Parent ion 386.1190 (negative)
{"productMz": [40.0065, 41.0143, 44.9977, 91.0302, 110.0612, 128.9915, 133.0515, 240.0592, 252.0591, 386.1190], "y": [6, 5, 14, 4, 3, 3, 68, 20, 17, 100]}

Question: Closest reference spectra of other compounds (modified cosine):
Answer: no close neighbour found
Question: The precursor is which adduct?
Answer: [M-H]-
Question: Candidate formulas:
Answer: C19H19ClFN5O (+0.2 ppm), C16H22FN3O5S (-0.4 ppm), C12H27ClN5O3PS (+0.5 ppm), C10H23FN7O4PS (+2.3 ppm), C11H22F5N3O4S (+3.0 ppm); 61 CHNOPSFCl formulas within 5 ppm
Question: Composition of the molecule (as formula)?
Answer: C19H19ClFN5O
Question: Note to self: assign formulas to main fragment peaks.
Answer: 240.0592 C12H12ClFNO-; 133.0515 C6H5N4-; 128.9915 C6H3ClF-
Question: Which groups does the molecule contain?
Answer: amide, benzene ring, pyridine, piperidine, aryl fluoride, aryl chloride
Question: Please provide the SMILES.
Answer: O=C(NCc1ccc(F)c(Cl)c1)C1CCN(c2nnc3ccccn23)CC1
Question: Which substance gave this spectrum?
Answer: N-[(3-CHLORO-4-FLUOROPHENYL)METHYL]-1-{[1,2,4]TRIAZOLO[4,3-A]PYRIDIN-3-YL}PIPERIDINE-4-CARBOXAMIDE
Question: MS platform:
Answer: Orbitrap ID-X, MSn scans merged into one pseudo-MS2
Question: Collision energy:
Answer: NCE 20/40/45/60 merged
